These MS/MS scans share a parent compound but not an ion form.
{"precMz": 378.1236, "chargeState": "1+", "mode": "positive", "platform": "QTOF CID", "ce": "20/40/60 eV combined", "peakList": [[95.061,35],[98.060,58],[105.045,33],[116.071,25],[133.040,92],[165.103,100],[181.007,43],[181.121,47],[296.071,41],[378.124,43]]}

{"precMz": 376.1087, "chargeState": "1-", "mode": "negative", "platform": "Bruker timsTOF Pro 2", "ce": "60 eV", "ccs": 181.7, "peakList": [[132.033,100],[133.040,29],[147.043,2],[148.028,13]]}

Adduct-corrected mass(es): 377.1163 from 378.1236 as [M+H]+, 377.1160 from 376.1087 as [M-H]-.
Which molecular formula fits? C16H19N5O4S. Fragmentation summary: from the [M-H]- precursor, 133.040 C7H5N2O-. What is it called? N-[(2R,3S)-2-(1-methyl-1H-pyrazol-4-yl)oxan-3-yl]-2-oxo-2,3-dihydro-1H-1,3-benzodiazole-5-sulfonamide. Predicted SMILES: Cn1cc(C2OCCCC2NS(=O)(=O)c2ccc3[nH]c(=O)[nH]c3c2)cn1.
